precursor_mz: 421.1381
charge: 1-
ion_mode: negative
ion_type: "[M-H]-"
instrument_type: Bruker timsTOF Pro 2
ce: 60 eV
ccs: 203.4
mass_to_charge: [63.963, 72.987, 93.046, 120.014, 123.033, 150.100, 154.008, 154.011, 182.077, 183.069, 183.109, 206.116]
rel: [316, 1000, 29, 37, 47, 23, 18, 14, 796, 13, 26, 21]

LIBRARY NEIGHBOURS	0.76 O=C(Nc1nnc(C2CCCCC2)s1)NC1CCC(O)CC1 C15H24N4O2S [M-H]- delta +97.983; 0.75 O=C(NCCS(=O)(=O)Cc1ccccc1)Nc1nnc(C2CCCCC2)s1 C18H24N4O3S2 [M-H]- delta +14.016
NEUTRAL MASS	422.1446
FORMULA	C19H26N4O3S2
PRECURSOR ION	C19H25N4O3S2-
FRAGMENTS	182.077 C8H12N3S-; 120.014 C3H6NO2S-; 63.963 O2S-
SMILES	O=C(NCCCS(=O)(=O)Cc1ccccc1)Nc1nnc(C2CCCCC2)s1
